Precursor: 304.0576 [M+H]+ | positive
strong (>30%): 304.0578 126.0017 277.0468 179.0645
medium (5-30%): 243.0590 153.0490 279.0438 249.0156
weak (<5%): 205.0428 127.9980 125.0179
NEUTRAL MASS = 303.0500
CANDIDATE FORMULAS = C14H13N3OS2 (+1.1 ppm), C13H9N3O6 (+3.9 ppm), C6H12ClF2N7OS (+7.5 ppm); 61 CHNOPSFCl formulas within 10 ppm
FORMULA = C14H13N3OS2
SMILES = CCN(C(=O)c1scnc1C)c1nc2ccccc2s1
INSTRUMENT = Bruker timsTOF Pro 2
COLLISION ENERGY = 20 eV
CCS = 166.3
